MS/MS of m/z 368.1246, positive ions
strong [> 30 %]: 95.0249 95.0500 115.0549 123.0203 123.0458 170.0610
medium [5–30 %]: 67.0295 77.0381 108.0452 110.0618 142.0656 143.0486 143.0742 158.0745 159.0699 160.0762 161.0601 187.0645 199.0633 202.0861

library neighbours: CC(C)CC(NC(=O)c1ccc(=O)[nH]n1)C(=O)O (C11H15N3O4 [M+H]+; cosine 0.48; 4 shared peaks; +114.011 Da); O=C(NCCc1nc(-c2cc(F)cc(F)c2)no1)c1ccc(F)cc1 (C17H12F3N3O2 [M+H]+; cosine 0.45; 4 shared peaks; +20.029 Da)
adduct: [M+H]+
formula: C19H17N3O5
rdbe: 13
smiles: c1cc(Oc2cc(NC(=O)c3ccc(=O)[nH]n3)ccc2OC)ccc1OC
name: N-[4-methoxy-3-(4-methoxyphenoxy)phenyl]-6-oxo-1,6-dihydropyridazine-3-carboxamide
instrument: Bruker timsTOF Pro 2
collision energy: 60 eV
ccs: 194.7
